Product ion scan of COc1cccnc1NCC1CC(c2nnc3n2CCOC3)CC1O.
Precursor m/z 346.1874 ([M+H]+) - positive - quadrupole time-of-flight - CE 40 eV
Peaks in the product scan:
#m/z, int, assignment
204.1143, 1.00, C11H14N3O+
137.0716, 0.23, C7H9N2O+
160.0879, 0.13, C9H10N3+
328.1784, 0.10, C17H22N5O2+
106.0657, 0.06, 
125.0715, 0.05, C6H9N2O+
126.0674, 0.05, C5H8N3O+
189.0938, 0.05, 
